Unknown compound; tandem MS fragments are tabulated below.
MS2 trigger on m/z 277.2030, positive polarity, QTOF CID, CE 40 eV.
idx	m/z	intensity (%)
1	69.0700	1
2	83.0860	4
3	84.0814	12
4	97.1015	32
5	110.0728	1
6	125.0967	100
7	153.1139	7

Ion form [M+H]+; neutral M computed as 277.2030 - 1.0073 = 276.1957.
Of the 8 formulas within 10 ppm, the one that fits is C15H24N4O (+2.6 ppm, RDBE 6).
The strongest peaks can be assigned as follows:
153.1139 C7H13N4+, loss of C8H12O
125.0967 C8H13O+, loss of C7H12N4
97.1015 C7H13+, loss of C8H12N4O
84.0814 C5H10N+, loss of C10H15N3O; tetrahydropyridinium (piperidine type)
83.0860 C6H11+, loss of C9H14N4O
Q: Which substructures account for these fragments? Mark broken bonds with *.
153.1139 *N1CCC(n2ccnn2)CC1
125.0967 *C(=O)C1C(C)(C)C1(C)C
97.1015 *C1C(C)(C)C1(C)C
84.0814 *C1CCN(*)CC1
So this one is 1-(2,2,3,3-tetramethylcyclopropanecarbonyl)-4-(1H-1,2,3-triazol-1-yl)piperidine, C15H24N4O, with SMILES CC1(C)C(C(=O)N2CCC(n3ccnn3)CC2)C1(C)C.
